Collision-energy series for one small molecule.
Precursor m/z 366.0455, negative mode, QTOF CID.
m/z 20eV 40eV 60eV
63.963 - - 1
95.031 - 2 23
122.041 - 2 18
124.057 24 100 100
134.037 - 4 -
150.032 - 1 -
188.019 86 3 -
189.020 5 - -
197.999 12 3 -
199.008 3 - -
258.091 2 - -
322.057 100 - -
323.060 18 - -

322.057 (C15H13FNO4S-) is most intense at low collision energy but is overtaken by 124.057 (C7H7FN-) at high collision energy.
Adduct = [M-H]-
Fragments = 322.057 C15H13FNO4S-, 197.999 C8H6O4S-, 188.019 C7H7FNO2S-, 124.057 C7H7FN-, 122.041 C7H5FN-, 95.031 C6H4F-
Formula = C16H14FNO6S
Smiles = c1c(S(=O)(=O)N(C)c2ccc(F)cc2)cc(C(=O)O)c2c1OCCO2
